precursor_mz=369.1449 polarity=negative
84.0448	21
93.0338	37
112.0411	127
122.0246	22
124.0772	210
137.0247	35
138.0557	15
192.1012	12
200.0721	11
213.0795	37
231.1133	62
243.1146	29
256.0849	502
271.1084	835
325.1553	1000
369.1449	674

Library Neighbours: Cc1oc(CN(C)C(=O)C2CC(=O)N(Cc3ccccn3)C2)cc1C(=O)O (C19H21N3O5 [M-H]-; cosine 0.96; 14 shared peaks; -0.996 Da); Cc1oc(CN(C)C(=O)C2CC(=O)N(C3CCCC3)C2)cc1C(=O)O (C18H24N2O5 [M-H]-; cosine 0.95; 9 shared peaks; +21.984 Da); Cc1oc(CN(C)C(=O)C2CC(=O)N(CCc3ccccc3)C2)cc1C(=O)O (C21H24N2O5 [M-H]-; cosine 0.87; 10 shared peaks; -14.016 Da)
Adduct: [M-H]-
Candidate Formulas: C20H22N2O5 (-1.9 ppm), C10H24Cl2N10O (+2.7 ppm), C13H19F5N6O (-5.1 ppm); 89 CHNOPSFCl formulas within 10 ppm
Formula: C20H22N2O5
Smiles: Cc1oc(CN(C)C(=O)C2CC(=O)N(Cc3ccccc3)C2)cc1C(=O)O
Name: 5-{[1-(1-benzyl-5-oxopyrrolidin-3-yl)-N-methylformamido]methyl}-2-methylfuran-3-carboxylic acid
Instrument: Bruker timsTOF Pro 2
Collision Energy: 20/40/60 eV combined
Ccs: 198.9
